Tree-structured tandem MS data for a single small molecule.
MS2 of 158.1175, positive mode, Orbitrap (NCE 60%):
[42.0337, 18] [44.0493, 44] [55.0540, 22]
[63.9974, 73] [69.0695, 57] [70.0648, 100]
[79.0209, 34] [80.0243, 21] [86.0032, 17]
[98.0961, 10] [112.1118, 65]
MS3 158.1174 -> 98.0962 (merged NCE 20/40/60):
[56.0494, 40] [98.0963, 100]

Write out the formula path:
C8H16NO2+ -(C2H4O2)-> C6H12N+
Question: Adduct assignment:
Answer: [M+H]+
Question: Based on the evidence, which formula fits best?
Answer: C8H15NO2
Question: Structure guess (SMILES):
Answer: CC1CCN(CC(=O)O)CC1
Question: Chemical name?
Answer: (4-methylpiperidin-1-yl)acetic acid
